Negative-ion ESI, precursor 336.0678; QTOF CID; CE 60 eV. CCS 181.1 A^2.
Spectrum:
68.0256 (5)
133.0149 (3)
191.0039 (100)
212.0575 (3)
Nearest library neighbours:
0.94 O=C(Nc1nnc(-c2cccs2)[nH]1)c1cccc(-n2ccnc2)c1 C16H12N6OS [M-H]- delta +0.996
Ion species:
[M-H]-
Formulas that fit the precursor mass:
C9H10F3N7O4 (+1.3 ppm), C15H11N7OS (+1.5 ppm), C20H8FN5 (-3.8 ppm); 92 CHNOPSFCl formulas within 10 ppm
Neutral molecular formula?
C15H11N7OS
Suggested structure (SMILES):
c1ccc(C(=O)Nc2nnc(-c3cccs3)[nH]2)cc1-n1cncn1
